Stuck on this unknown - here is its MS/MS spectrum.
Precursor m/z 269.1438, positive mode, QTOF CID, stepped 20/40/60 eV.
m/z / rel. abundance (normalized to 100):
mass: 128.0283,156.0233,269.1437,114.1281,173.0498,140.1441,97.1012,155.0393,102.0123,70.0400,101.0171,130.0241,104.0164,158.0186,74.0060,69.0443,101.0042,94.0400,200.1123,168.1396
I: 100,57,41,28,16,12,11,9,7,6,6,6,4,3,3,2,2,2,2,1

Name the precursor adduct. [M+H]+
Main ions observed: 156.0233 C5H6N3OS+, 128.0283 C4H6N3S+, 114.1281 C7H16N+
What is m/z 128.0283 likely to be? C4H6N3S+
The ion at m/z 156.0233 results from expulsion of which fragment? C7H15N
Which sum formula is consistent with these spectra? C12H20N4OS
What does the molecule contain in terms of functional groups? amide, thioether
Name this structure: N-cycloheptyl-2-(4H-1,2,4-triazol-3-ylsulfanyl)propanamide
Q: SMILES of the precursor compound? CC(Sc1nnc[nH]1)C(=O)NC1CCCCCC1
